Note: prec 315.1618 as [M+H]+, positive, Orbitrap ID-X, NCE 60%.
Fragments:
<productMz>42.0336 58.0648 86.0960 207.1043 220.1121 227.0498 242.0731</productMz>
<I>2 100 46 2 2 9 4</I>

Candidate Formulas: C13H24F2O6 (+1.4 ppm), C19H23ClN2 (-1.4 ppm), C16H26O4S (-2.1 ppm), C14H20F2N4O2 (-2.9 ppm), C20H18N4 (+4.4 ppm); 15 CHNOPSFCl formulas within 5 ppm
Formula: C19H23ClN2
Fragments: 227.0498 C14H10ClN+, 86.0960 C5H12N+, 58.0648 C3H8N+
Groups: tertiary amine; aniline nitrogen; benzene ring; aryl chloride
Name: clomipramine
Smiles: CN(C)CCCN1c2ccccc2CCc2ccc(Cl)cc21
